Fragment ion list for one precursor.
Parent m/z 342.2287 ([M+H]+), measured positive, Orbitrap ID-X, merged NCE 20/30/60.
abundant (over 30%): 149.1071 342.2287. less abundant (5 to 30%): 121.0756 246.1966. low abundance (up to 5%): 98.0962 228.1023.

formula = C19H27N5O
smiles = Cn1nc2c(c1CN1CCC(COc3cnccn3)CC1)CCCC2
name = 2-methyl-3-({4-[(pyrazin-2-yloxy)methyl]piperidin-1-yl}methyl)-4,5,6,7-tetrahydro-2H-indazole
